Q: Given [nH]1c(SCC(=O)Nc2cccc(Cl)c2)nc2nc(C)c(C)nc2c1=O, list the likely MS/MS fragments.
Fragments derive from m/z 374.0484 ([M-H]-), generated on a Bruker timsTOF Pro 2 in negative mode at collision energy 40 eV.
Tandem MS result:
+++ (over 30%): 151.0065 221.0499 [C9H9N4OS-] 300.0653. ++ (5 to 30%): 207.0344 [C8H7N4OS-] 219.0342 [C9H7N4OS-]. + (up to 5%): 175.0625 [C8H7N4O-] 188.0697 191.0568 206.0262 247.0304 [C10H7N4O2S-].
